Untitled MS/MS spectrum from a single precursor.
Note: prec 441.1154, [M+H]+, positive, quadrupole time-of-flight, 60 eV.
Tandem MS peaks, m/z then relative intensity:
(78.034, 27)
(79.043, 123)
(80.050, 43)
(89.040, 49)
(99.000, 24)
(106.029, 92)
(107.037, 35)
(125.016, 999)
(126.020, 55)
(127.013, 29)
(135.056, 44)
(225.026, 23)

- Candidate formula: C22H21ClN4O2S
- Annotated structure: O=C(N=c1sccn1Cc1ccccc1Cl)C1CCN(C(=O)c2ccncc2)CC1
